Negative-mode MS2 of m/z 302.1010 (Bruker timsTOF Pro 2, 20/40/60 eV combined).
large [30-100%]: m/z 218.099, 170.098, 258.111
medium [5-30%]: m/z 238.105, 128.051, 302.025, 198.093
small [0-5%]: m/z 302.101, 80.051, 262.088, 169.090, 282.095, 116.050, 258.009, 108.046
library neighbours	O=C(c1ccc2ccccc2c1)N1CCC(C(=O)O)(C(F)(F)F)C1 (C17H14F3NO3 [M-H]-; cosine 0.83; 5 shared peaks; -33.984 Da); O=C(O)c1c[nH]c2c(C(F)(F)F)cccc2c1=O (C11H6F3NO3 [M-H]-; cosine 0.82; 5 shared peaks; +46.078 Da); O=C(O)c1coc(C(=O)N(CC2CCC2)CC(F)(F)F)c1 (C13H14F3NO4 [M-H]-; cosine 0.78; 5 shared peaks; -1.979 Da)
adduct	[M-H]-
neutral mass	303.1082
candidate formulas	C9H22NO8P (-0.1 ppm), C14H16F3NO3 (+0.2 ppm), C9H20ClF2N5S (-4.4 ppm), C7H22ClN7S2 (+5.3 ppm), C11H17N3O7 (+5.4 ppm); 40 CHNOPSFCl formulas within 10 ppm
formula	C14H16F3NO3
precursor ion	C14H15F3NO3-
fragments	258.111 C13H15F3NO-; 238.105 C13H14F2NO-; 218.099 C13H13FNO-
name	2-[3-(4,4,4-trifluoro-2,2-dimethylbutanamido)phenyl]acetic acid
smiles	CC(C)(CC(F)(F)F)C(=O)Nc1cccc(CC(=O)O)c1
